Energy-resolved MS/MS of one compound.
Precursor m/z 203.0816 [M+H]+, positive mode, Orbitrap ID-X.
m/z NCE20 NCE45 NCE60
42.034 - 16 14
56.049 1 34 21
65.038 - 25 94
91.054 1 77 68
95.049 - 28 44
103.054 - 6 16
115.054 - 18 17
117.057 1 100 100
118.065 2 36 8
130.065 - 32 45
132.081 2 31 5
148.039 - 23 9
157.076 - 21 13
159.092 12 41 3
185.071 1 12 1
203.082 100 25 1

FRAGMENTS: 185.071 C11H9N2O+; 159.092 C10H11N2+; 157.076 C10H9N2+; 95.049 C6H7O+
FORMULA: C11H10N2O2
SMILES: Cc1cnn(-c2ccc(C(=O)O)cc2)c1
